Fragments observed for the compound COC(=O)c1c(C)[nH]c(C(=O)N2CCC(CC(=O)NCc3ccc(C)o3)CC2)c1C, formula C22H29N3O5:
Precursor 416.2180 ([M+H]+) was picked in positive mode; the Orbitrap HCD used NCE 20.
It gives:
95.049 [0.08], 126.091 [0.09], 237.160 [1.00], 263.140 [0.04]
